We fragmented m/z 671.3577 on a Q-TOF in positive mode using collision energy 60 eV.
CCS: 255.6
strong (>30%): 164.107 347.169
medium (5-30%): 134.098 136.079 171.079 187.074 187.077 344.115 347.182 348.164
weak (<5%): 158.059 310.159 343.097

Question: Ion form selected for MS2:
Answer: [2M+Na]+
Question: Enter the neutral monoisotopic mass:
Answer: 324.1838
Question: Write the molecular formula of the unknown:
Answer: C20H24N2O2
Question: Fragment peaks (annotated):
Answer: 171.079 C12H11O+, 164.107 C10H14NO+, 158.059 C8H9NNaO+, 134.098 C9H12N+
Question: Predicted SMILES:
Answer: CCOc1ccccc1NC(C)C(=O)N1CCc2ccccc2C1
